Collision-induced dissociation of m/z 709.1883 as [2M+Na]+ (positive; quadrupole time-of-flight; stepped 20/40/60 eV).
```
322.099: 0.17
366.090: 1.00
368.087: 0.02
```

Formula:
C17H17N3O3S
Write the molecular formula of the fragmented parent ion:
C34H34N6NaO6S2+
Count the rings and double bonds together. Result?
11
Can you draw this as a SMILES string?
Cc1ccccc1CN(C)C(=O)Cn1nc(-c2cccs2)oc1=O
